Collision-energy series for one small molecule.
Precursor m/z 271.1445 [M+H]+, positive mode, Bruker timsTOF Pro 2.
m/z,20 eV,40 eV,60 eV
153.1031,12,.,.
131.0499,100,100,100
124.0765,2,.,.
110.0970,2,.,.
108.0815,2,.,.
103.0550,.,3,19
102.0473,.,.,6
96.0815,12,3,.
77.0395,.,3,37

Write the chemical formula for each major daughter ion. 153.1031 C8H13N2O+, 131.0499 C9H7O+, 103.0550 C8H7+, 96.0815 C6H10N+, 77.0395 C6H5+. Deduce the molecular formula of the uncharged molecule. C16H18N2O2. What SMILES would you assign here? CCC(C#N)(CC)C(=O)NCc1cccc2occc12.
